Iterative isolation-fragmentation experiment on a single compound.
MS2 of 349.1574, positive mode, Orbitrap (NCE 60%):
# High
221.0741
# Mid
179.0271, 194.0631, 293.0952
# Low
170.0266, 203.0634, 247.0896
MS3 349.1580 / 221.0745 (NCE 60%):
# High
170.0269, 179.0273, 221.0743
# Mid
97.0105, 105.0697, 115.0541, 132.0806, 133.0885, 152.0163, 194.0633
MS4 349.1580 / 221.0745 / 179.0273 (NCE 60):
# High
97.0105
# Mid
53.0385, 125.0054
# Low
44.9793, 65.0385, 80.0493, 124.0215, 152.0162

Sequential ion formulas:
C18H25N2O3S+, minus C7H12O2 gives C11H13N2OS+, minus C3H6 gives C8H7N2OS+
{"adduct": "[M+H]+", "formula": "C18H24N2O3S", "smiles": "CCCCOC(=O)C(C)n1cnc2sc3c(c2c1=O)CCC(C)C3"}
